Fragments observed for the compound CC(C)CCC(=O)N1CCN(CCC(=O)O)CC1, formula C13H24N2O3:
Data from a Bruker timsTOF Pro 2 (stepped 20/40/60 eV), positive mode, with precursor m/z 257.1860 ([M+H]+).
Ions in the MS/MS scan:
data = [
    (70.0651, 7, "C4H8N+"),
    (79.0541, 5, "C6H7+"),
    (81.0699, 19, "C6H9+"),
    (84.0683, 5, "C4H8N2+"),
    (99.0919, 53, "C5H11N2+"),
    (157.0978, 2, "C7H13N2O2+"),
    (159.1132, 100, "C7H15N2O2+"),
    (168.1383, 4, "C10H18NO+"),
    (197.1655, 15, "C11H21N2O+"),
    (214.1436, 12, "C11H20NO3+"),
    (257.1862, 48, "C13H25N2O3+")
]
